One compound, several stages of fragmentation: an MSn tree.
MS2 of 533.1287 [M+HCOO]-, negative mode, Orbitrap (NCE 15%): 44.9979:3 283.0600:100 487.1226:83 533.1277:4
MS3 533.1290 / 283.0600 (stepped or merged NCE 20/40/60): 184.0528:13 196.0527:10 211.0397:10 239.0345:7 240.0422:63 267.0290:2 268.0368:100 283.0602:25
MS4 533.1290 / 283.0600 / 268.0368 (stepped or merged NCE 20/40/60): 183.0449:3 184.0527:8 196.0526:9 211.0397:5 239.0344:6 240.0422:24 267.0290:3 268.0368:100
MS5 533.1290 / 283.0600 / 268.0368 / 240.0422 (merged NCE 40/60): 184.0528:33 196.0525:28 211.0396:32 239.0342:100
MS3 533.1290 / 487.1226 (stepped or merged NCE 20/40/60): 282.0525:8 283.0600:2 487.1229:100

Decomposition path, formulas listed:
C25H25O13-, minus C9H14O8 gives C16H11O5-, minus CH3 gives C15H8O5-, minus CO gives C14H8O4-
C25H25O13-, minus CH2O2 gives C24H23O11-
Predicted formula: C24H24O11
Candidate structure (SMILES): COc1cc2c(=O)c(-c3ccc(O)cc3)coc2cc1OC1OC(COC(C)=O)C(O)C(O)C1O
Library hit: 6''-O-ACETYLGLYCITIN
